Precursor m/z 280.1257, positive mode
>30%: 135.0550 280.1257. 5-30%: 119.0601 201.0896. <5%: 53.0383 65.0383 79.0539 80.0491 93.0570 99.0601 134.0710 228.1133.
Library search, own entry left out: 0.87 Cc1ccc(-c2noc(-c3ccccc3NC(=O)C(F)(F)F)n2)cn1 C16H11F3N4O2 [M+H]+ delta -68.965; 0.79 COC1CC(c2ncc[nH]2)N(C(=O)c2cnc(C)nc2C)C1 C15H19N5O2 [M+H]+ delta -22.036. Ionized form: [M+H]+. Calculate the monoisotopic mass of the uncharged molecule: 279.1183. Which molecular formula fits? C14H15F2N3O. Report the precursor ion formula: C14H16F2N3O+. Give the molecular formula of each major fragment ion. 201.0896 C11H11N3O+, 135.0550 C7H7N2O+, 134.0710 C7H8N3+, 119.0601 C7H7N2+. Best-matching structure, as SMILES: Cc1cncc(-c2noc(C3(C(F)F)CCCC3)n2)c1. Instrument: Orbitrap ID-X. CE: NCE 20/60 merged.
